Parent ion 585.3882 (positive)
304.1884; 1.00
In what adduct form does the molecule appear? [2M+Na]+. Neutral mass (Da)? 281.1991. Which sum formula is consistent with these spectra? C16H27NO3. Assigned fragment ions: 304.1884 C16H27NNaO3+. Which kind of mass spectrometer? Bruker timsTOF Pro 2. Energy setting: stepped 20/40/60 eV. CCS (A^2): 250.5.
